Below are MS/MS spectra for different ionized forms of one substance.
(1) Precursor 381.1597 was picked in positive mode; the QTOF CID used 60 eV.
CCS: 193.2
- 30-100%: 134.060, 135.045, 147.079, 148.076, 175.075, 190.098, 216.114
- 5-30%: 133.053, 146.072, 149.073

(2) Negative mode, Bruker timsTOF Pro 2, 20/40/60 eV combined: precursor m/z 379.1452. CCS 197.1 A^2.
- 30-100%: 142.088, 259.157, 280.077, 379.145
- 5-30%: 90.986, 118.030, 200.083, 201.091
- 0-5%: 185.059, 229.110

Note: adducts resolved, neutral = 380.1524 from 381.1597 as [M+H]+; 380.1525 from 379.1452 as [M-H]-.
- Suggest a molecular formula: C17H24N4O4S
- Fragment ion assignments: from the [M-H]- precursor, 280.077 C12H14N3O3S-; 90.986 C2H3O2S-
- Connectivity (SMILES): COc1ccc(-c2nnc(S(=O)(=O)C(C)C(=O)NC(C)(C)C)n2C)cc1
